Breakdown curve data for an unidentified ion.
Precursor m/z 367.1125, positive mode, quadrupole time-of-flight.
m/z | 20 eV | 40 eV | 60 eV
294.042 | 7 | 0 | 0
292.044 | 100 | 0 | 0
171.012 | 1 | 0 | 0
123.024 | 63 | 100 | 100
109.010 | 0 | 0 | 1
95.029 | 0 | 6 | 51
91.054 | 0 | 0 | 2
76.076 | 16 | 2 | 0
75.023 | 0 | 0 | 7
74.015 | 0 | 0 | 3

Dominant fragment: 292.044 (C14H11FNO3S+) at low energy, 123.024 (C7H4FO+) at high energy.
{"adduct": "[M+H]+", "formula": "C17H19FN2O4S", "smiles": "C(CO)N(C)S(=O)(=O)c1ccccc1CNC(=O)c1ccccc1F"}
